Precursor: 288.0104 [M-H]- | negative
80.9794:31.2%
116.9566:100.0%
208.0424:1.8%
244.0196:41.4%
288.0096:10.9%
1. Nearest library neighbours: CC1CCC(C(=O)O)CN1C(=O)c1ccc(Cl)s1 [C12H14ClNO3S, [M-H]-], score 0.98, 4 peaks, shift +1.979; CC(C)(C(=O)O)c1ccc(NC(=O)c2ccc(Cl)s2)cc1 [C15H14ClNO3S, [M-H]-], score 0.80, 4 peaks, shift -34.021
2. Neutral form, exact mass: 289.0176
3. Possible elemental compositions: C11H12ClNO4S (+0.4 ppm), C11H9ClFNO5 (+8.1 ppm), C8H11F3NO3PS (+9.5 ppm); 52 CHNOPSFCl formulas within 10 ppm
4. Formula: C11H12ClNO4S
5. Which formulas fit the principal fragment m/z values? 244.0196 C10H11ClNO2S-, 116.9566 C4H2ClS-, 80.9794 C4HS-
6. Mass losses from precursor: CO2 (carbon dioxide) to 244.0196
7. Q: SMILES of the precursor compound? O=C(O)CC1COCCN1C(=O)c1ccc(Cl)s1
8. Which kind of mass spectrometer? Bruker timsTOF Pro 2
9. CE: stepped 20/40/60 eV
10. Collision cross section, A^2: 185.8
